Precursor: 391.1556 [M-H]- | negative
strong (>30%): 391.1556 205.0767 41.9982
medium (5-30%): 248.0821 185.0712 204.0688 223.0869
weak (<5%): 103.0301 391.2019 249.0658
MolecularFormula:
C25H20N4O
Fragmentation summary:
248.0821 C15H10N3O-; 205.0767 C14H9N2-; 41.9982 CNO-
Predicted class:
Quinolines and derivatives / Quinoline carboxamides
Molecular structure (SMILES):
O=C(NCCc1c[nH]c2ccccc12)c1cc(-c2cccnc2)nc2ccccc12
Which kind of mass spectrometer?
Orbitrap ID-X, MSn scans merged into one pseudo-MS2
Collision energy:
NCE 20/30/40/45/60 merged
